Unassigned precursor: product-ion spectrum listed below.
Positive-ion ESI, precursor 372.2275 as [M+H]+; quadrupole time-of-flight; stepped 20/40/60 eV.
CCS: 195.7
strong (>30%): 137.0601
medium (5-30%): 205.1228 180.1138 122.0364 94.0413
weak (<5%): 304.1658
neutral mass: 371.2209
formula: C21H29N3O3
groups: methoxy, nitrile, urea, benzene ring
smiles: COc1cc(CNC(=O)NC2CCCCC2C#N)ccc1OC1CCCC1
